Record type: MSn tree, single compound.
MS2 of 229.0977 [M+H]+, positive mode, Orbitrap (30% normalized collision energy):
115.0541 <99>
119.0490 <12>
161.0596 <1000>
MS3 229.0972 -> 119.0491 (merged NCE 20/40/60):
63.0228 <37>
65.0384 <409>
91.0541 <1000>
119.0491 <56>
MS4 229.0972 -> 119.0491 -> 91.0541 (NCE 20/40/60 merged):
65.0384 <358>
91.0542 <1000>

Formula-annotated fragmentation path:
C13H13N2O2+ -(C5H6N2O)-> C8H7O+ -(CO)-> C7H7+
Formula	C13H12N2O2
Smiles	O=C(O)C=Cc1ccc(Cn2ccnc2)cc1
Name	ozagrel
